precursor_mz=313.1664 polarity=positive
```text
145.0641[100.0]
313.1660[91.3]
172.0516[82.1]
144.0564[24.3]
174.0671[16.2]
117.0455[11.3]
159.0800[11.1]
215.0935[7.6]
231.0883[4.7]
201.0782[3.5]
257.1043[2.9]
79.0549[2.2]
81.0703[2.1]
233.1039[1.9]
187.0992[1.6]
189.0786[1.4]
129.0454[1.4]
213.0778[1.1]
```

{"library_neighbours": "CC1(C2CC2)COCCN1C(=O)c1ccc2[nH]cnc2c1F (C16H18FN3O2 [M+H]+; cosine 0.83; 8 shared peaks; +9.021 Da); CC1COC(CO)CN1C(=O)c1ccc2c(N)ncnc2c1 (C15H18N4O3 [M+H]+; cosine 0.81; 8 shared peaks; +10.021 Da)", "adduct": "[M+H]+", "candidate_formulas": "C8H22FN8O2P (+1.2 ppm), C17H20N4O2 (+1.6 ppm), C17H28OS2 (+3.1 ppm), C16H24O6 (+5.9 ppm), C10H25N4O5P (+9.2 ppm); 30 CHNOPSFCl formulas within 10 ppm", "formula": "C17H20N4O2", "precursor_ion": "C17H21N4O2+", "fragments": "174.0671 C9H8N3O+, 172.0516 C9H6N3O+, 144.0564 C8H6N3+", "rdbe": "10", "groups": "amide; benzene ring; morpholine; pyrimidine", "smiles": "Nc1ncnc2cc(C(=O)N3CCOCC3CC3CC3)ccc12", "name": "7-[3-(cyclopropylmethyl)morpholine-4-carbonyl]quinazolin-4-amine", "instrument": "Bruker timsTOF Pro 2", "collision_energy": "40 eV", "ccs": "180.1"}
